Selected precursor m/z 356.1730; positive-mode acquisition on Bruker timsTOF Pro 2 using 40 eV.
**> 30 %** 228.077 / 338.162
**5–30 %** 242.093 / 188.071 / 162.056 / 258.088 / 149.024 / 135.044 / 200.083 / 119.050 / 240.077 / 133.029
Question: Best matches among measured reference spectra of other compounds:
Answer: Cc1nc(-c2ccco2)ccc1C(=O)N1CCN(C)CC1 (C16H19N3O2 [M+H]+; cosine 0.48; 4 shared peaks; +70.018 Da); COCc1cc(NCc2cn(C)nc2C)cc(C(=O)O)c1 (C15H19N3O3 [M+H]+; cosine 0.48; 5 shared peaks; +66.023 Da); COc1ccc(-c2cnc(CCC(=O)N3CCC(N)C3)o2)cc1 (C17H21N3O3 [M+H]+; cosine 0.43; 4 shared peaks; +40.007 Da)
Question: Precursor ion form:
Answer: [M+H]+
Question: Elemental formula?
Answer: C18H21N5O3
Question: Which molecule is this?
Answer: N1-cyclopropyl-N3-{5-methyl-1-[(methylcarbamoyl)methyl]-1H-pyrazol-3-yl}benzene-1,3-dicarboxamide
Question: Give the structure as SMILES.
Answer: CNC(=O)Cn1nc(NC(=O)c2cccc(C(=O)NC3CC3)c2)cc1C
